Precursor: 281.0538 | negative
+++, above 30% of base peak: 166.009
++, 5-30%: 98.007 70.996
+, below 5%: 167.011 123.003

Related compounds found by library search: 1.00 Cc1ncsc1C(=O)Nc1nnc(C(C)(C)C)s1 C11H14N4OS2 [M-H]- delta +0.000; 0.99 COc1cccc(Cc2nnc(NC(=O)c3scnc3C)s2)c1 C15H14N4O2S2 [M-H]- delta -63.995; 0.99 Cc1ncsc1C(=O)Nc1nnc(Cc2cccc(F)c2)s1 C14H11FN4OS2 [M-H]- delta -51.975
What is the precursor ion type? [M-H]-
Which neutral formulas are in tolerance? C11H20ClO2PS (+0.2 ppm), C11H14N4OS2 (+0.6 ppm), C8H10ClF3N6 (+1.1 ppm); 45 CHNOPSFCl formulas within 10 ppm
Best-fit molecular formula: C11H14N4OS2
Q: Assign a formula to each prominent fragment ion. 166.009 C6H4N3OS-; 98.007 C4H4NS-
Can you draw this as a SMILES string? Cc1ncsc1C(=O)Nc1nnc(CC(C)C)s1
Molecule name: 4-methyl-N-[5-(2-methylpropyl)-1,3,4-thiadiazol-2-yl]-1,3-thiazole-5-carboxamide
Which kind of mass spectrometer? Bruker timsTOF Pro 2
Which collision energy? 40 eV
CCS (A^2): 167.6
